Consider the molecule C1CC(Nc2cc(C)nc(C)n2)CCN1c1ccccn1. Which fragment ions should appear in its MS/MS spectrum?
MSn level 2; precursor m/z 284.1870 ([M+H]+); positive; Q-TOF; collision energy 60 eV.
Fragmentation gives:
+++ [over 30%]: [107.061 [C6H7N2+], 78.035 [C5H4N+]]
++ [5 to 30%]: [133.077 [C8H9N2+], 119.061 [C7H7N2+], 124.088 [C6H10N3+], 145.077 [C9H9N2+], 132.069 [C8H8N2+], 131.061 [C8H7N2+], 116.050 [C8H6N+]]
+ [up to 5%]: [80.051 [C5H6N+], 83.061, 118.053 [C7H6N2+], 117.058 [C8H7N+]]
